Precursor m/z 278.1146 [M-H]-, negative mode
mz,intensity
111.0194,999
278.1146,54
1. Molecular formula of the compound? C13H17N3O4
2. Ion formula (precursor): C13H16N3O4-
3. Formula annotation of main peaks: 111.0194 C4H3N2O2-
4. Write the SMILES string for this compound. O=C(CCn1[nH]c(=O)ccc1=O)N1CCC2CC2(O)C1
5. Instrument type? Orbitrap ID-X
6. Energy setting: NCE 20
